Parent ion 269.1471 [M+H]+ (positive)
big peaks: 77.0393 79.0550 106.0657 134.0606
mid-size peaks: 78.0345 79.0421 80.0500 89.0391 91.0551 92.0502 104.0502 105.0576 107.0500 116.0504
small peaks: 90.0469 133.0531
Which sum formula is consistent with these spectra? C14H18F2N2O. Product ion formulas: 134.0606 C8H8NO+, 133.0531 C8H7NO+, 107.0500 C7H7O+, 106.0657 C7H8N+, 105.0576 C7H7N+, 90.0469 C7H6+, 89.0391 C7H5+. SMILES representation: CC(NCc1cccc(C(N)=O)c1)C1CC(F)(F)C1. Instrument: Bruker timsTOF Pro 2. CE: 60 eV.
